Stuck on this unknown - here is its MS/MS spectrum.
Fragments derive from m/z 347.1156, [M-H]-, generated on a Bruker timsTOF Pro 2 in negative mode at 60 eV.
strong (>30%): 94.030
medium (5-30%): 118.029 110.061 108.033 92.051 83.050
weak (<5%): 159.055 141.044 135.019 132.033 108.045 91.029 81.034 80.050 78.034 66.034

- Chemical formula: C19H16N4O3
- Deduced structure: CN(Cc1ccco1)C(=O)Nc1ccc(Oc2cccc(C#N)c2)nc1
